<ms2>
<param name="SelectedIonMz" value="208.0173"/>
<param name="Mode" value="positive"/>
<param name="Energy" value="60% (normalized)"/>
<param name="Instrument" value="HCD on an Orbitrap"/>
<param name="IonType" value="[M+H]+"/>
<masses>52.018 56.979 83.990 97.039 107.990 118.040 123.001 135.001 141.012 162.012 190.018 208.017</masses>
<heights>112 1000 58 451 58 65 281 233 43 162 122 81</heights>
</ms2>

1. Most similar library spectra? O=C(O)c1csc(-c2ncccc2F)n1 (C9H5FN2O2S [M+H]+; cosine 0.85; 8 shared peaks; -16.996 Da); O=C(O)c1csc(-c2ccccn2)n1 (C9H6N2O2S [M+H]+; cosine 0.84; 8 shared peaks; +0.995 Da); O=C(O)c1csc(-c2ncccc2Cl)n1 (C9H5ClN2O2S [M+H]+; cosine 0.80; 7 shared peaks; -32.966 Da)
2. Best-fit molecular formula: C8H5N3O2S
3. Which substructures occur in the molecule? carboxylic acid, thiazole
4. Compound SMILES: O=C(O)c1csc(-c2cnccn2)n1
